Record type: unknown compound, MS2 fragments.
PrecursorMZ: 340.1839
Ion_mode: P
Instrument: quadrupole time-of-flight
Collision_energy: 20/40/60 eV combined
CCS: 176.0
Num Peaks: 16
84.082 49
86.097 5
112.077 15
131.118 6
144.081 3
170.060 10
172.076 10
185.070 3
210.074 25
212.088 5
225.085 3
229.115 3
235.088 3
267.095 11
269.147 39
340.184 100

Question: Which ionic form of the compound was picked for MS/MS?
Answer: [M+H]+
Question: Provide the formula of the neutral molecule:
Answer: C17H23F2N3O2
Question: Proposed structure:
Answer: C1CN(c2ccccc2OC(F)F)CC1NC(=O)CN(C)C1CC1
